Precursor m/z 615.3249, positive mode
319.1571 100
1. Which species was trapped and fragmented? [2M+Na]+
2. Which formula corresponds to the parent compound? C14H24N4OS
3. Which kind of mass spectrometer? Bruker timsTOF Pro 2
4. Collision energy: 20/40/60 eV combined
5. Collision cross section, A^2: 249.4
